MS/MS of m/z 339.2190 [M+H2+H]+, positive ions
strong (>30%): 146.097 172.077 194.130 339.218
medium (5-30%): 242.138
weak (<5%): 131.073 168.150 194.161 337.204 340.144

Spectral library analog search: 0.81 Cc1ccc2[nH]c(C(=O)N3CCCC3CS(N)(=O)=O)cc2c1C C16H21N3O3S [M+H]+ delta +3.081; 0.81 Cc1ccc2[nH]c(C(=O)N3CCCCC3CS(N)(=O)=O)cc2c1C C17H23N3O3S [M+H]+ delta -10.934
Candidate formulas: C17H33FOS2 (+1.2 ppm), C19H29ClN2O (-2.3 ppm), C20H24N4O (+3.2 ppm), C14H26F2N4O3 (-3.6 ppm), C12H28N6O3S (+5.1 ppm); 24 CHNOPSFCl formulas within 10 ppm
Elemental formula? C20H24N4O
Precursor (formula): C20H27N4O+
For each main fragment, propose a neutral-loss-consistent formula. 194.130 C10H16N3O+, 172.077 C11H10NO+, 146.097 C10H12N+
What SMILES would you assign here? Cc1cc(C)c2cc(C(=O)N3CCCC3c3cn(C)nc3C)[nH]c2c1
Instrument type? Bruker timsTOF Pro 2
CE: 20 eV
CCS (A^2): 185.4
